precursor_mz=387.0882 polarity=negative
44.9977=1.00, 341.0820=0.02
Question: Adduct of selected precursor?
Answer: [M+HCOO]-
Question: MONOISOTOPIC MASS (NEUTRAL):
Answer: 342.0902
Question: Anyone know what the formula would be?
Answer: C16H20Cl2N2O2
Question: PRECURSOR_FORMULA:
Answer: C17H21Cl2N2O4-
Question: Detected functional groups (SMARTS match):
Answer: urea; benzene ring; aryl chloride
Question: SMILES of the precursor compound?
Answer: CC1OCCC1NC(=O)NC1CC(c2ccc(Cl)c(Cl)c2)C1
Question: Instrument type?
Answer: Orbitrap ID-X
Question: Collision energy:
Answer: NCE 20
